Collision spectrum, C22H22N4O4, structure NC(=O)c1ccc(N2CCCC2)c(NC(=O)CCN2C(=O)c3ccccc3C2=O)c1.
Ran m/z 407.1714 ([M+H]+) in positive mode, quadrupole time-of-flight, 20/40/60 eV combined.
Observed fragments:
strong (>30%): 160.040 407.173
medium (5-30%): 133.029 163.124 202.050 206.129 242.129 390.144
weak (<5%): 161.108 189.103 204.113 389.162
Collision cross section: 197.3
